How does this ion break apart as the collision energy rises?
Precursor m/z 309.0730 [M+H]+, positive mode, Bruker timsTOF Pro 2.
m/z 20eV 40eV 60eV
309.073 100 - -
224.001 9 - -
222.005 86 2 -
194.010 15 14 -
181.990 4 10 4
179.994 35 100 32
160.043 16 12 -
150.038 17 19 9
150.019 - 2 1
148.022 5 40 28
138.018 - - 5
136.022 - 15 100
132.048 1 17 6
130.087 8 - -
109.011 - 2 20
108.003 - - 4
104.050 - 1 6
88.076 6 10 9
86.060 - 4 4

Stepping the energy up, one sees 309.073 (C14H17N2O2S2+) lose its lead to 136.022 (C7H6NS+).
FRAGMENTS: 222.005 C10H8NOS2+; 194.010 C9H8NS2+; 179.994 C8H6NS2+; 160.043 C6H10NO2S+; 150.038 C8H8NS+; 148.022 C8H6NS+; 136.022 C7H6NS+; 132.048 C5H10NOS+
FORMULA: C14H16N2O2S2
SMILES: N1(C(=O)CSCc2nc3ccccc3s2)CCOCC1
